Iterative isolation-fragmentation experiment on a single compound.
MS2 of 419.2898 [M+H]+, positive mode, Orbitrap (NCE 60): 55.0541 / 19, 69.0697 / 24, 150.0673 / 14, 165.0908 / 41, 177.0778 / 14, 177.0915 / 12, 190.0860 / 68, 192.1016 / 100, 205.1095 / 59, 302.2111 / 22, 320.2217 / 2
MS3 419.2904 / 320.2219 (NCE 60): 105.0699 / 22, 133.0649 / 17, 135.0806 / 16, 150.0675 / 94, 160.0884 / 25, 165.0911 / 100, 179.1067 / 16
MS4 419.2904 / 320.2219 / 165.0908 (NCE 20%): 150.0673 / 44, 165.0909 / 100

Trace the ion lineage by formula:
C24H39N2O4+, minus C5H9NO gives C19H30NO3+, minus C9H17NO gives C10H13O2+
State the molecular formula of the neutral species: C24H38N2O4. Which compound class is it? Organic acids and derivatives > Carboxylic acids and derivatives. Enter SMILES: COc1cc2c(cc1OC)C1CC(OC(=O)C(N)C(C)C)C(CC(C)C)CN1CC2. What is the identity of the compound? Valbenazine.
